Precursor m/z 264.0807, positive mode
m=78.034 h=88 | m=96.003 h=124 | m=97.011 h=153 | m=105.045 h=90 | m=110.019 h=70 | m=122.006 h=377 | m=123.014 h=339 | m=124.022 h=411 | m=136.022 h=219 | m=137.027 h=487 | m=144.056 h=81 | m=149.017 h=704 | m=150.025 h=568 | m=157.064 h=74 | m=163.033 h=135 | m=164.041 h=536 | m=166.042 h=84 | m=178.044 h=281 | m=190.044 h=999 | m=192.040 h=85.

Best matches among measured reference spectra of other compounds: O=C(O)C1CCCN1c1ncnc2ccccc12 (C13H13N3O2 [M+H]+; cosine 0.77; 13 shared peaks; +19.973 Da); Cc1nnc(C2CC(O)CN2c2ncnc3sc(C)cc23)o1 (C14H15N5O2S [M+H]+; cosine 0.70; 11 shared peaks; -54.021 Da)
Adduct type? [M+H]+
If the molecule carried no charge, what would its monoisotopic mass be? 263.0728
Assigned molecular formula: C12H13N3O2S
Major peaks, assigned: 190.044 C9H8N3S+, 178.044 C8H8N3S+, 163.033 C8H7N2S+, 150.025 C7H6N2S+, 149.017 C7H5N2S+
Which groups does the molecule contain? carboxylic acid; pyrrolidine; thiophene; pyrimidine
Suggested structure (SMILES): Cc1cc2c(N3CCCC3C(=O)O)ncnc2s1
Name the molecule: 1-{6-methylthieno[2,3-d]pyrimidin-4-yl}pyrrolidine-2-carboxylic acid
Instrument: Bruker timsTOF Pro 2
Energy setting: 60 eV
CCS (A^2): 156.2
